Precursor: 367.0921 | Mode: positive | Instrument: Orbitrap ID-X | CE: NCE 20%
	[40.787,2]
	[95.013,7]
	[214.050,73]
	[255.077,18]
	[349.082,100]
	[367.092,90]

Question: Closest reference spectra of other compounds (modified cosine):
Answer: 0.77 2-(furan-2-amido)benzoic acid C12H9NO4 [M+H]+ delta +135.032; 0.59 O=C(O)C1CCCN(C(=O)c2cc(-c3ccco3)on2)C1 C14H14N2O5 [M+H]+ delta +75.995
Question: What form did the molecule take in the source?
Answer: [M+H]+
Question: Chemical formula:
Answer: C19H14N2O6
Question: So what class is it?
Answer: Benzene and substituted derivatives / Anilides
Question: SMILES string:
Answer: O=C(Nc1ccc(O)c(C(=O)O)c1)c1cccc(NC(=O)c2ccco2)c1
